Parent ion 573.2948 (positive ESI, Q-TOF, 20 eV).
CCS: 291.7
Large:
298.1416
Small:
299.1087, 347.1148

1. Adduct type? [2M+Na]+
2. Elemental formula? C16H21NO3
3. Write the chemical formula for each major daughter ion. 298.1416 C16H21NNaO3+
